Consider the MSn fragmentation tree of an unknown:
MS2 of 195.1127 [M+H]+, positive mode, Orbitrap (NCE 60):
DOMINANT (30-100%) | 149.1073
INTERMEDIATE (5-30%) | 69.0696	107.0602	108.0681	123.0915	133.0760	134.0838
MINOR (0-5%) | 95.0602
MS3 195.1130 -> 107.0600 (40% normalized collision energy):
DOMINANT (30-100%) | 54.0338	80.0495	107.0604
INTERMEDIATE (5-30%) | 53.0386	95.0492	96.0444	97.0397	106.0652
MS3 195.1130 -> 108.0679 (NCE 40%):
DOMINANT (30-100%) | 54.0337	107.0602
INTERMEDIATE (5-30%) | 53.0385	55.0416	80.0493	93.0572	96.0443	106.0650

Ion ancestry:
C10H15N2O2+ -(C4H8O2)-> C6H7N2+
C10H15N2O2+ -(C4H7O2)-> C6H8N2+
Question: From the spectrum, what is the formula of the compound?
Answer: C10H14N2O2
Question: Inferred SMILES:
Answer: C1(C)CCCn2c(CC(=O)O)cnc21
